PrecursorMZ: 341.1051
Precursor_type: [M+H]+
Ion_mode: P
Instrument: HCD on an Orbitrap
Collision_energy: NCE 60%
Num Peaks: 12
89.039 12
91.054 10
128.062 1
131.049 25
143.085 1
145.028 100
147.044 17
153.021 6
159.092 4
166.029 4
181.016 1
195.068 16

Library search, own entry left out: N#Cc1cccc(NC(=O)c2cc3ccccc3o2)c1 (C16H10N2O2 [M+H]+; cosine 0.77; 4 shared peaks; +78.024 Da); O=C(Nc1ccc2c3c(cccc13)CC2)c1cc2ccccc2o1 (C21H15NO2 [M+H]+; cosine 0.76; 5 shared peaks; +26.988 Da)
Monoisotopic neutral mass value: 340.0979
Formula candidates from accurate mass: C19H17ClN2O2 (-0.1 ppm), C14H17ClF4N2O (+3.7 ppm), C13H17F4N2O2P (+4.3 ppm); 44 CHNOPSFCl formulas within 5 ppm
Proposed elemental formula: C19H17ClN2O2
Proposed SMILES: O=C(Nc1cccc(Cl)c1N1CCCC1)c1cc2ccccc2o1
